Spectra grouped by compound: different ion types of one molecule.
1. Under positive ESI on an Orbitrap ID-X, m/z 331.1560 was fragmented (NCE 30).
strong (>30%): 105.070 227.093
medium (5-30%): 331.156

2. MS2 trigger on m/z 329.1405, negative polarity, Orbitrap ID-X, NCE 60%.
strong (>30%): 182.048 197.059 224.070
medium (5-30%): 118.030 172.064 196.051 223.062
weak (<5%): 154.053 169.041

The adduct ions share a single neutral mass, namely 330.1487 from 331.1560 as [M+H]+, 330.1478 from 329.1405 as [M-H]-.
Question: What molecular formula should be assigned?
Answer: C20H18N4O
Question: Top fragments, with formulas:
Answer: from the [M+H]+ precursor, 227.093 C12H11N4O+; 105.070 C8H9+
Question: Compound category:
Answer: Pyrroles / Substituted pyrroles
Question: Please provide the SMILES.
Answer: CC(Nc1ncnc2[nH]c(-c3ccc(O)cc3)cc12)c1ccccc1
